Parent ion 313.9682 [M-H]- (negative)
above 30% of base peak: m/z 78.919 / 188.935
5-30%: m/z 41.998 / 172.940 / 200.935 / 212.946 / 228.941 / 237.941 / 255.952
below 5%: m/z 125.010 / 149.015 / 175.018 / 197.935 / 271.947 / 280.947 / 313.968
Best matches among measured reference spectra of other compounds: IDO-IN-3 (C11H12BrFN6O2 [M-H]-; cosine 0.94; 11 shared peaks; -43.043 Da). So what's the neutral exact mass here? 314.9767. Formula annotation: C9H7BrFN5O2. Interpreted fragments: 237.941 C8H2BrFN3-; 212.946 C7H3BrFN2-; 172.940 C6H3BrF-; 78.919 Br-; 41.998 CNO-. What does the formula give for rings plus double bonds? 8. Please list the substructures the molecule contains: benzene ring, aryl fluoride, aryl bromide. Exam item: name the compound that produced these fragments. IDO-IN-1. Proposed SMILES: Nc1nonc1C(=Nc1ccc(F)c(Br)c1)NO. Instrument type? Orbitrap ID-X. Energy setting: NCE 30.
